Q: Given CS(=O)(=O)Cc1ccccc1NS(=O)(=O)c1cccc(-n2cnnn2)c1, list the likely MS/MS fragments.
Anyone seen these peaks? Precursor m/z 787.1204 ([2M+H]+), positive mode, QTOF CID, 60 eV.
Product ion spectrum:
strong (>30%): 106.0659 [C7H8N+] 180.0811
medium (5-30%): 206.0855 220.0867 185.0460 222.0996 117.0439 221.0913 180.0729 153.0307
CCS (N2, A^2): 251.3
